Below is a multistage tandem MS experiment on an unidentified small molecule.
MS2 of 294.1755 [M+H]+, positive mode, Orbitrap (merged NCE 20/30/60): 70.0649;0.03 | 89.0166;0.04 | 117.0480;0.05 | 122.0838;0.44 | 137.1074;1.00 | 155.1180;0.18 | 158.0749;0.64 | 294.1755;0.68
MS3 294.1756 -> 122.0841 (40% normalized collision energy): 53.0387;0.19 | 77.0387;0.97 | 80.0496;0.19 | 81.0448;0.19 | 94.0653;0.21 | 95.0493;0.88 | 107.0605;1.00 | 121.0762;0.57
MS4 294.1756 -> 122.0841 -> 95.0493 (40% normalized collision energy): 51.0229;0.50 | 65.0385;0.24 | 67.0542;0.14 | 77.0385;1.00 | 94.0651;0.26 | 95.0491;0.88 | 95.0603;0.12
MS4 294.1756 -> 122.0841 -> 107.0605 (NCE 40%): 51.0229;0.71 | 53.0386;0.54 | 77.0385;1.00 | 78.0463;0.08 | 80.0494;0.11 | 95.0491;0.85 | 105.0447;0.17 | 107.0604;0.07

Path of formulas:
C14H24N5S+ -(C7H14N3S)-> C7H10N2+ -(CH3)-> C6H7N2+
1. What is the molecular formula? C14H23N5S
2. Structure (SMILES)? CN(Cc1cc(C(C)(C)C)n[nH]1)c1nc(CCC)ns1
